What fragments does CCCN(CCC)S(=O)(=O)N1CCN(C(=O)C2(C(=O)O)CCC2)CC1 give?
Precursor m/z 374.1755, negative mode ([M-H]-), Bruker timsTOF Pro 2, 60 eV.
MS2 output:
TALL (>30%): 96.0446,96.0477,124.0762
MEDIUM (5-30%): 97.0650,161.0349,164.0737,176.0539
SHORT (<5%): 65.0447,181.9649
CCS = 206.8
